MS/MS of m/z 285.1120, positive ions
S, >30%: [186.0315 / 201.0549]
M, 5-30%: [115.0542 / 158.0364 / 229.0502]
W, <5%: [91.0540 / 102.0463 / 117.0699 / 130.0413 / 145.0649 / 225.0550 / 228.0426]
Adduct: [M+H]+
Candidate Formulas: C17H16O4 (-0.5 ppm), C10H22ClN2O3P (-3.3 ppm), C10H13F5N4 (-4.6 ppm); 20 CHNOPSFCl formulas within 5 ppm
Formula: C17H16O4
Precursor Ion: C17H17O4+
Fragments: 229.0502 C13H9O4+; 201.0549 C12H9O3+; 186.0315 C11H6O3+
Neutral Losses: C4H8 (butene) to 229.0502
Smiles: COc1c2ccoc2c(CC=C(C)C)c2oc(=O)ccc12
Name: Swietenocoumarin B
Instrument: Orbitrap ID-X
Collision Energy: 60% (normalized)
